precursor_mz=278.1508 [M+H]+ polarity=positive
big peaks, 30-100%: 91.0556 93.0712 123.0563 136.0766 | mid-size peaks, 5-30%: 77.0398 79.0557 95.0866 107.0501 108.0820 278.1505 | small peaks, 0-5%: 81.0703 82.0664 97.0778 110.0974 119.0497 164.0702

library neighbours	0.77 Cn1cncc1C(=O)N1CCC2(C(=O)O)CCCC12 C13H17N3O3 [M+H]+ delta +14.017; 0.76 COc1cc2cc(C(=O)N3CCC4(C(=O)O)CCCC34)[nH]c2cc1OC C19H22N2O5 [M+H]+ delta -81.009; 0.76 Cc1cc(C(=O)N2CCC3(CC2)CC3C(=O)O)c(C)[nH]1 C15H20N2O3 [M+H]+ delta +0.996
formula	C14H19N3O3
fragments	136.0766 C8H10NO+; 123.0563 C6H7N2O+; 93.0712 C7H9+
groups	carboxylic acid, amide, pyrrolidine, pyrazole
smiles	Cc1cnn(C)c1C(=O)N1CCC2(C(=O)O)CCCC12
name	rac-(3aR,6aS)-1-(1,4-dimethyl-1H-pyrazole-5-carbonyl)-octahydrocyclopenta[b]pyrrole-3a-carboxylic acid
instrument	Bruker timsTOF Pro 2
collision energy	40 eV
